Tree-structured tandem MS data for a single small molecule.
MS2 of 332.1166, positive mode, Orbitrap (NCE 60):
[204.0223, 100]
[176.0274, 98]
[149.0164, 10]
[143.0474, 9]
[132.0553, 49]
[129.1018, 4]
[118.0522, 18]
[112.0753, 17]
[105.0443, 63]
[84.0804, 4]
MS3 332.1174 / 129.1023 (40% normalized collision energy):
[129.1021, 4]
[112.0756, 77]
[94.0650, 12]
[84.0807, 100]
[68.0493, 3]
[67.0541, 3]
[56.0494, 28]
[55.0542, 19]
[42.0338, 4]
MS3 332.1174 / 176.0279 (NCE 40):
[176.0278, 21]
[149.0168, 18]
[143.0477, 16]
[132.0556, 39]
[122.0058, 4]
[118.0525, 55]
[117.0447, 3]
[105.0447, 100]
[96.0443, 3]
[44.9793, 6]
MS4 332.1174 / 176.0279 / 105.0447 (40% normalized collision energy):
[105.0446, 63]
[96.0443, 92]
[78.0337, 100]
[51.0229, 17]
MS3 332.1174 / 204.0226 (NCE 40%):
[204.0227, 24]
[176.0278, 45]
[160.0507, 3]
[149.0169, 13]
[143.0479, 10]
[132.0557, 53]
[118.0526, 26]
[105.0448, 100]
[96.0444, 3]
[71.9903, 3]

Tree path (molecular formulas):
C15H18N5O2S+, minus C9H5N3OS gives C6H13N2O+
C15H18N5O2S+, minus C7H12N2O2 gives C8H6N3S+, minus C2HNS gives C6H5N2+
C15H18N5O2S+, minus C6H12N2O gives C9H6N3OS+
What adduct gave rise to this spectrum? [M+H]+. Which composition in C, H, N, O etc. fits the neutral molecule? C15H17N5O2S. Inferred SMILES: NC(=O)C1CCN(C(=O)c2snc(-c3ccccn3)c2N)CC1. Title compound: 1-[4-AMINO-3-(PYRIDIN-2-YL)-1,2-THIAZOLE-5-CARBONYL]PIPERIDINE-4-CARBOXAMIDE.
